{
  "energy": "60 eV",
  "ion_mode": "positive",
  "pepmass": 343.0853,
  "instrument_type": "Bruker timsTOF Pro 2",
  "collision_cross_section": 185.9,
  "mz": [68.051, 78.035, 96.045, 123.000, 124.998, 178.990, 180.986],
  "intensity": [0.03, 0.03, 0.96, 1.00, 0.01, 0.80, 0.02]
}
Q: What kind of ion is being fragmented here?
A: [M+H]+
Q: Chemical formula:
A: C18H15ClN2O3
Q: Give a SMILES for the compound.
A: O=C(c1cc2cc(Cl)ccc2o1)N1CCC(Oc2cccnc2)C1
